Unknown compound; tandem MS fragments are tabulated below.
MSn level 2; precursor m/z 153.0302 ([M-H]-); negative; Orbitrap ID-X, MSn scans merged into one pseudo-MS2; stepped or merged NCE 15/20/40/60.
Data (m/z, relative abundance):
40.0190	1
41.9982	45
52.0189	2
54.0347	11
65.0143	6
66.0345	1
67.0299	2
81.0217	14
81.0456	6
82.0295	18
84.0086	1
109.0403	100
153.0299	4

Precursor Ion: C6H5N2O3-
Neutral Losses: CO2 (carbon dioxide) to 109.0403
Formula: C6H6N2O3
Rdbe: 5
Groups: carboxylic acid; pyrimidine
Smiles: O=C(O)Cn1cccnc1=O
